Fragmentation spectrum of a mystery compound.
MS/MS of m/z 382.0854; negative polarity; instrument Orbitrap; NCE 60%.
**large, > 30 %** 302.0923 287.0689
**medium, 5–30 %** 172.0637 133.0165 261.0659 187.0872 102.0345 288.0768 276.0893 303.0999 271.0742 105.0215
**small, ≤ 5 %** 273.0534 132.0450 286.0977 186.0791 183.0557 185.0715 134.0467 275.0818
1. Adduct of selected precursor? [M-H]-
2. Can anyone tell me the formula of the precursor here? C19H16N3O4S-
3. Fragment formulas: 187.0872 C11H11N2O-, 132.0450 C8H6NO-, 102.0345 C7H4N-
4. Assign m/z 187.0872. C11H11N2O-
5. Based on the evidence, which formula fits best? C19H17N3O4S
6. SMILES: COc1cc(C#N)ccc1S(=O)(=O)Nc1ccc2c(c1)cc(C)c(=O)n2C
7. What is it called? NI-57
